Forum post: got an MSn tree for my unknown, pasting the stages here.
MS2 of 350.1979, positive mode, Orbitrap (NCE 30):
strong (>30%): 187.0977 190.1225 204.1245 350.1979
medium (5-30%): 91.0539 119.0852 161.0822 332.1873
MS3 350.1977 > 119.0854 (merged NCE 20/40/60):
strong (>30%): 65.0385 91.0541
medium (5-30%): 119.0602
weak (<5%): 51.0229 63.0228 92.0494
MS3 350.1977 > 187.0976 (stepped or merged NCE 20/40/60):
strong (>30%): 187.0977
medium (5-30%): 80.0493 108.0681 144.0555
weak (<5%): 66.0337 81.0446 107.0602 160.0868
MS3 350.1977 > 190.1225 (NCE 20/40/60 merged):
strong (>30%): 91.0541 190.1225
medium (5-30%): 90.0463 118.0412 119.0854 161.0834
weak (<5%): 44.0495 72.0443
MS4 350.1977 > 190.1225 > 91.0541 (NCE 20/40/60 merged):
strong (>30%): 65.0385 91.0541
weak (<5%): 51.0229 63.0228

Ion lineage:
C20H24N5O+ -(C11H13N5O)-> C9H11+
C20H24N5O+ -(C10H13NO)-> C10H11N4+
C20H24N5O+ -(C8H8N4)-> C12H16NO+ -(C5H9NO)-> C7H7+
Question: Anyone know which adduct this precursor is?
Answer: [M+H]+
Question: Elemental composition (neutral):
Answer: C20H23N5O
Question: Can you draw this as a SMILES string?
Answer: C(=O)(NCCNc1ccc(-n2cccc2)nn1)C(CC)c1ccccc1
